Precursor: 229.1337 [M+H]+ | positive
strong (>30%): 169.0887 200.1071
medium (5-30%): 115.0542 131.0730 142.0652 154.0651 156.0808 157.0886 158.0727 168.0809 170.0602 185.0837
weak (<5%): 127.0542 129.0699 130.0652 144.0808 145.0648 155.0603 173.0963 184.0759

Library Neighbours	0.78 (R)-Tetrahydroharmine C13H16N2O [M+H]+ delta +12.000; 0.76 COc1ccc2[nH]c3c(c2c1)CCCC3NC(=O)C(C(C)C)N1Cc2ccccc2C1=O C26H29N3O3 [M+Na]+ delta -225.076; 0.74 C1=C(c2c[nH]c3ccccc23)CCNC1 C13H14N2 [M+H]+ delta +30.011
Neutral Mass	228.1263
Candidate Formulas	C6H18ClFN6 (-0.6 ppm), C14H16N2O (+0.7 ppm), C11H17FN2O2 (-4.3 ppm)
Formula	C14H16N2O
Class	Indoles
Smiles	COc1ccc2[nH]cc(C3=CCNCC3)c2c1
Instrument	Orbitrap ID-X, MSn scans merged into one pseudo-MS2
Collision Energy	NCE 15/20/40/60 merged
